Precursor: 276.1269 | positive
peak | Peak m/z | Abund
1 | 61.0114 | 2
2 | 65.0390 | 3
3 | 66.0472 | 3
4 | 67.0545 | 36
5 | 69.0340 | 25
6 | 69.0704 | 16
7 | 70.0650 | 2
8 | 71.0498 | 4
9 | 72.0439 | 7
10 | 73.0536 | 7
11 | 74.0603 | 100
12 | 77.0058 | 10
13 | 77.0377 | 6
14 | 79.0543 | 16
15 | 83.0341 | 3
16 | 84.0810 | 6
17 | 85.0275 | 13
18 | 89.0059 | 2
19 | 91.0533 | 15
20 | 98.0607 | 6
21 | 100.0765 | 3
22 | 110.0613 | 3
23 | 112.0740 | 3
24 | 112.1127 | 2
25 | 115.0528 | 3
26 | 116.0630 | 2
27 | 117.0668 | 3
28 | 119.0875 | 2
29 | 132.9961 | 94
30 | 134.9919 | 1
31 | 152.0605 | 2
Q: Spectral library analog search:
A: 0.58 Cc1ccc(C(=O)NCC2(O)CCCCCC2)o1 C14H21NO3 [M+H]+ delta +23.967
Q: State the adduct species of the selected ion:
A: [M+H]+
Q: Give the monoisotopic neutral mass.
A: 275.1191
Q: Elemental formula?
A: C12H21NO4S
Q: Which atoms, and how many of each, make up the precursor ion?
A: C12H22NO4S+
Q: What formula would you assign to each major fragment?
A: 74.0603 C3H8NO+; 69.0340 C4H5O+; 67.0545 C5H7+
Q: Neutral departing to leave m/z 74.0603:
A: C9H14O3S
Q: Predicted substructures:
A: amide, sulfone
Q: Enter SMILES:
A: C1CCCC1NC(=O)C(C)S(=O)(=O)C1CCOC1
Q: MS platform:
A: Bruker timsTOF Pro 2
Q: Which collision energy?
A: 60 eV
Q: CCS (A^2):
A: 159.1
